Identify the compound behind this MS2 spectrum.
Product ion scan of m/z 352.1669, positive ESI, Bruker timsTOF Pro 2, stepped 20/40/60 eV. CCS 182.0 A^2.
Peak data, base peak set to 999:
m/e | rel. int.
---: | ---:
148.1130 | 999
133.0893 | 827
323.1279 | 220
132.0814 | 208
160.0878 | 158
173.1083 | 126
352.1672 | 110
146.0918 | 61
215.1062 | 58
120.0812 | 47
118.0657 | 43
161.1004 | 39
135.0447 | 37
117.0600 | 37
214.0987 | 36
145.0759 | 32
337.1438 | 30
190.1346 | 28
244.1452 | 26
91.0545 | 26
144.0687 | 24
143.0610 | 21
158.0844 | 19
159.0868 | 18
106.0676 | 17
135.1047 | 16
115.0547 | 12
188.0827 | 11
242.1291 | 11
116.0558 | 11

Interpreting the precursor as [M+H]+ gives M = 352.1669 - 1.0073, i.e. 351.1596 Da.
10 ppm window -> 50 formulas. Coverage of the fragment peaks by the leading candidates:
C13H21N9OS +1.8 ppm, 95%
C20H21N3O3 +3.8 ppm, 93%
C10H19F2N9O3 +4.9 ppm, 90%
C15H22ClN7O +6.2 ppm, 95%
C14H22N7O2P +6.7 ppm, 96%
Result: C20H21N3O3 (+3.8 ppm, RDBE 12). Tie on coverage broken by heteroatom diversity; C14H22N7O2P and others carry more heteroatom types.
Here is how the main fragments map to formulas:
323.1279 C18H17N3O3+, loss of C2H5
214.0987 C12H12N3O+, loss of C8H10O2
160.0878 C9H10N3+, loss of C11H12O3
148.1130 C10H14N+, loss of C10H8N2O3
135.0447 C8H7O2+, loss of C12H15N3O
133.0893 C9H11N+, loss of C11H11N2O3
132.0814 C9H10N+, loss of C11H12N2O3
120.0812 C8H10N+, loss of C12H12N2O3
118.0657 C8H8N+, loss of C12H14N2O3
Solution: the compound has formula C20H21N3O3 and SMILES C1(c2nc(CNc3c(C)cccc3CC)no2)COc2ccccc2O1.
